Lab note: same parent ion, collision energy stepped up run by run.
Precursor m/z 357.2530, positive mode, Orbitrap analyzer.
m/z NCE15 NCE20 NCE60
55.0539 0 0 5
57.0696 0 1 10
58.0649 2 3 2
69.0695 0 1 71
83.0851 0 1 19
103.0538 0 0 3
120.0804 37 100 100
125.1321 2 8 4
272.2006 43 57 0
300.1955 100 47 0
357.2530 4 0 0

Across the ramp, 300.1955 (C19H26NO2+) is the base peak at the low end and 120.0804 (C8H10N+) at the high end.
{"adduct": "[M+H]+", "formula": "C22H32N2O2", "smiles": "CC(C)C1CCC(C(=O)NC(Cc2ccccc2)C(=O)NC2CC2)CC1"}
